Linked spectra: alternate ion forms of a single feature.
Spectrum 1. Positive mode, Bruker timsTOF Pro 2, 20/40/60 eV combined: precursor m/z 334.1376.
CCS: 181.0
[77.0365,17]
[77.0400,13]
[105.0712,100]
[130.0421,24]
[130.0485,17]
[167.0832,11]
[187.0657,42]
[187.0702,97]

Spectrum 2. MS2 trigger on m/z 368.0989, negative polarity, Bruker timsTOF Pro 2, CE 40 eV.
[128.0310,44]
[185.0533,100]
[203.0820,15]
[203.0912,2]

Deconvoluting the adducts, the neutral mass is 333.1303 from 334.1376 as [M+H]+; 333.1295 from 368.0989 as [M+Cl]-.
Formula	C17H17F2N3O2
Smiles	Cc1ccc(CNC(=O)NCC(=O)Nc2ccc(F)c(F)c2)cc1
